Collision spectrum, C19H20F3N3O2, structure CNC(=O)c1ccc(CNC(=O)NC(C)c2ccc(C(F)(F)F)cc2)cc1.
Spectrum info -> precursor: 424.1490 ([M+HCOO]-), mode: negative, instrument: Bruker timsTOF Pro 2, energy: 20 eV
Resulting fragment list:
178.029  4%
189.067  32% "C10H9N2O2-"
318.126  14%
338.132  39%
358.139  78%
378.144  100% "C19H19F3N3O2-"
424.149  8%
Ion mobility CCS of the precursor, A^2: 198.4
